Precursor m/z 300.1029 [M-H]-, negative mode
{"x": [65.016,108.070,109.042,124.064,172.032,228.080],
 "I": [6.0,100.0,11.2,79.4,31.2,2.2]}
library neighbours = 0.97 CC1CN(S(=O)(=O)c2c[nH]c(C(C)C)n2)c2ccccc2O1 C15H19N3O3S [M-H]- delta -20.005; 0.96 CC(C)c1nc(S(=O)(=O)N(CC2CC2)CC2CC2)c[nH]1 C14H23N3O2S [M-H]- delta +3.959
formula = C12H19N3O4S
fragments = 172.032 C6H8N2O2S-; 108.070 C6H8N2-; 65.016 C3HN2-
smiles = n1cc(S(=O)(=O)N(CCC(=O)O)C2CC2)[nH]c1C(C)C
name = 3-[N-cyclopropyl-2-(propan-2-yl)-1H-imidazole-4-sulfonamido]propanoic acid
instrument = Bruker timsTOF Pro 2
collision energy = 40 eV
ccs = 163.7
